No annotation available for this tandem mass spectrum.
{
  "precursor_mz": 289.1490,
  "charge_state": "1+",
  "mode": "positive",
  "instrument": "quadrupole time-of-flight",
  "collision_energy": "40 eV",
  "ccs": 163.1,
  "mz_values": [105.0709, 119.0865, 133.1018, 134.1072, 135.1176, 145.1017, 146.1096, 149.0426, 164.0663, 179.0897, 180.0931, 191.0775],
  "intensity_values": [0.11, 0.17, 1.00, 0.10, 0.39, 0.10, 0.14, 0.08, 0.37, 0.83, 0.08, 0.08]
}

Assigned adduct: [M+H]+. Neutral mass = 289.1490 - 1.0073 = 288.1417 Da.
10 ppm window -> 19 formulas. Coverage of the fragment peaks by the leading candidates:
C12H21FN4OS -1.0 ppm, 97%
C15H20N4S +3.0 ppm, 97%
C14H22ClFN2O +4.4 ppm, 92%
C11H20N4O5 -5.7 ppm, 92%
C12H18F2N4O2 +6.7 ppm, 97%
Parsimony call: C15H20N4S (+3.0 ppm, RDBE 8) beats C12H18F2N4O2, which covers the fragments equally but needs more heteroatom kinds.
Key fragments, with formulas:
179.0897 C11H15S+, loss of C4H6N4
164.0663 C10H12S+, loss of C5H9N4
135.1176 C10H15+, loss of C5H6N4S
133.1018 C10H13+, loss of C5H8N4S
119.0865 C9H11+, loss of C6H10N4S
Which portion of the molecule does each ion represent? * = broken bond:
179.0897 *CSc1c(C)c(C)cc(C)c1C
164.0663 *Sc1c(C)c(C)cc(C)c1C
135.1176 *c1c(C)c(C)cc(C)c1C
133.1018 *c1c(C)c(C)cc(C)c1C
Formula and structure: C15H20N4S; Cc1cc(C)c(C)c(SCc2nnnn2C2CC2)c1C
